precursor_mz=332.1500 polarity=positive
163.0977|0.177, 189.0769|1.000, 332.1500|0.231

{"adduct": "[M+H]+", "neutral_mass": "331.1433", "candidate_formulas": "C19H17N5O (-1.8 ppm), C18H21NO5 (+2.3 ppm), C13H22ClF4N3 (-3.4 ppm), C10H25N3O7S (+4.2 ppm); 21 CHNOPSFCl formulas within 5 ppm", "formula": "C19H17N5O", "fragments": "189.0769 C9H9N4O+; 163.0977 C8H11N4+", "groups": "urea; benzene ring; pyridine", "smiles": "O=C(NCCc1nnc2ccccn12)Nc1cccc2ccccc12", "name": "1-naphthalen-1-yl-3-[2-([1,2,4]triazolo[4,3-a]pyridin-3-yl)ethyl]urea", "instrument": "Orbitrap ID-X", "collision_energy": "NCE 15%"}
